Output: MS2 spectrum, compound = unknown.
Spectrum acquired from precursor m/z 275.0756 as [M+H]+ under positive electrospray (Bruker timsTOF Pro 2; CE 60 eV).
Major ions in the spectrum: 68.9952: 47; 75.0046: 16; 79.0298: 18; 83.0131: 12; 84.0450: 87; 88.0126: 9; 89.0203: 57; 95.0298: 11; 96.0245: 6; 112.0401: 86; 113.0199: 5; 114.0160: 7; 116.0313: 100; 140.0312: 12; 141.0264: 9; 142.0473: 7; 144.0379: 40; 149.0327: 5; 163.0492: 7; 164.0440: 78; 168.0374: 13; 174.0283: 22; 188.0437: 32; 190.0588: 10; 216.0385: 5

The [M+H]+ assignment implies a neutral mass of 275.0756 - 1.0073 = 274.0683 Da.
10 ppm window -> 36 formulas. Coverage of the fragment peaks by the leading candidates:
C11H13F2N2O2P +0.2 ppm, 100%
C10H9F3N4O2 +2.1 ppm, 100%
C7H11ClN8O2 -3.7 ppm, 97%
Rather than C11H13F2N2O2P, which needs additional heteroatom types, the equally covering C10H9F3N4O2 is selected (+2.1 ppm, RDBE 7).
Major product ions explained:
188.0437 C7H5F3N3+, loss of C3H5NO2
164.0440 C5H5F3N3+, loss of C5H5NO2
112.0401 C5H6NO2+, loss of C5H4F3N3
84.0450 C4H6NO+, loss of C6H4F3N3O
68.9952 CF3+, loss of C9H10N4O2
Substructure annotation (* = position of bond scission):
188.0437 *CC(*)Nc1ccc(C(F)(F)F)nn1
164.0440 *Nc1ccc(C(F)(F)F)nn1
112.0401 *C1CC(=O)N(C)C1=O
68.9952 *C(F)(F)F
Taken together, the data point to CN1C(=O)CC(Nc2ccc(C(F)(F)F)nn2)C1=O (C10H9F3N4O2).
